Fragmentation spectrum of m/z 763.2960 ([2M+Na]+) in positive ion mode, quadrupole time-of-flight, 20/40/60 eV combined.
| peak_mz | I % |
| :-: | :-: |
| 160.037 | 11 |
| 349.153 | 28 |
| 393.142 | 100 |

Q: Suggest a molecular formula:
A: C20H22N2O5
Q: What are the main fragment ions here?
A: 393.142 C20H22N2NaO5+; 349.153 C19H22N2NaO3+
Q: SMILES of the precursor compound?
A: COc1cc2c(cc1OC)C(CC(=O)O)N(C(=O)c1cccc(C)n1)CC2
